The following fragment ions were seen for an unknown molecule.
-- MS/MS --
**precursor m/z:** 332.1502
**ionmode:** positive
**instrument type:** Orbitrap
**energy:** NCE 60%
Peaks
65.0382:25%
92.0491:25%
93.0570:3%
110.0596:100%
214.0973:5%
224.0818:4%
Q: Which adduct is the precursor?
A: [M+H]+
Q: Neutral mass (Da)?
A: 331.1433
Q: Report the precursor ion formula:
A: C19H18N5O+
Q: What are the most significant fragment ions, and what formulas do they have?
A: 224.0818 C13H10N3O+, 92.0491 C6H6N+
Q: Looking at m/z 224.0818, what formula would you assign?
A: C13H10N3O+
Q: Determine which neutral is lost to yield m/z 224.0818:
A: C6H8N2
Q: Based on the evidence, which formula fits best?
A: C19H17N5O
Q: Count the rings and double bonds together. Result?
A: 14
Q: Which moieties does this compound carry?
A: benzene ring; pyridine; pyrazole; pyrimidine
Q: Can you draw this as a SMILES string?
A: Cc1ccc(-n2ncc3c(=O)n(Cc4ccccn4)cnc32)c(C)c1
